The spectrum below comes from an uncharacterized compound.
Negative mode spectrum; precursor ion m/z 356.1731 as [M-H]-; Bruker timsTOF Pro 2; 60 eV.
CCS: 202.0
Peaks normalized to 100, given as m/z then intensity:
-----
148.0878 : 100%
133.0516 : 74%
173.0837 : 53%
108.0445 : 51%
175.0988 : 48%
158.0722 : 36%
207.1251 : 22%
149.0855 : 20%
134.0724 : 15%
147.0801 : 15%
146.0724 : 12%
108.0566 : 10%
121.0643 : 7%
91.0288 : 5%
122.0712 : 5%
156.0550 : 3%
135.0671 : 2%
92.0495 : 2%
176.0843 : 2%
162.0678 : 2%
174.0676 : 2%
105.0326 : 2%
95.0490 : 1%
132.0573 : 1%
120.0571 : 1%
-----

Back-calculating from [M-H]-, 356.1731 + 1.0073 yields a neutral mass of 357.1804 Da.
45 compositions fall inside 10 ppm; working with C18H23N5O3 (+0.8 ppm; RDBE 10).
So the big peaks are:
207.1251 C10H15N4O-, loss of C8H7NO2
175.0988 C9H11N4-, loss of C9H11NO3
173.0837 C9H9N4-, loss of C9H13NO3
158.0722 C9H8N3-, loss of C9H14N2O3
148.0878 C8H10N3-, loss of C10H12N2O3
146.0724 C8H8N3-, loss of C10H14N2O3
134.0724 C7H8N3-, loss of C11H14N2O3
133.0516 C6H5N4-, loss of C12H17NO3
108.0445 C6H6NO-, loss of C12H16N4O2
Bond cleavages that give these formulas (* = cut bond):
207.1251 *N1CC(OC)CC1c1nc(C2CC2)n[nH]1
175.0988 *C1CC(c2nc(C3CC3)n[nH]2)N(*)C1
173.0837 *C1CC(c2nc(C3CC3)n[nH]2)N(*)C1
134.0724 *CC(*)c1nc(C2CC2)n[nH]1
Output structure COC1CC(c2nc(C3CC3)n[nH]2)N(C(=O)Cn2ccc(C)cc2=O)C1, formula C18H23N5O3.
